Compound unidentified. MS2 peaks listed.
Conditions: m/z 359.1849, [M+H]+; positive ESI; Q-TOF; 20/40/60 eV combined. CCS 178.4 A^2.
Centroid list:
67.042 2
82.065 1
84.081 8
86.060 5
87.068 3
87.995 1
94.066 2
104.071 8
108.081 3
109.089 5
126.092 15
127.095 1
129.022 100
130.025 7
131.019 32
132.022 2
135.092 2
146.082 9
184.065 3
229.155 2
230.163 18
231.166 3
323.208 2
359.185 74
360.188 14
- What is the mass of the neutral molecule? 358.1772
- Formula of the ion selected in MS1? C16H28ClN4O3+
- Which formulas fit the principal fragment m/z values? 146.082 C6H12NO3+; 129.022 C5H6ClN2+; 126.092 C7H12NO+
- Can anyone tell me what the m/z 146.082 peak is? C6H12NO3+
- Determine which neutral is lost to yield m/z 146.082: C10H16ClN3
- Composition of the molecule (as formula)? C16H27ClN4O3
- What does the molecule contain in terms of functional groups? amide; tertiary amine; morpholine; pyrazole; aryl chloride
- Resolved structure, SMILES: CN(C)C(=O)COCC1CN(Cc2c(Cl)cnn2C)CC(C)(C)O1
- Title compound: 2-({4-[(4-chloro-1-methyl-1H-pyrazol-5-yl)methyl]-6,6-dimethylmorpholin-2-yl}methoxy)-N,N-dimethylacetamide
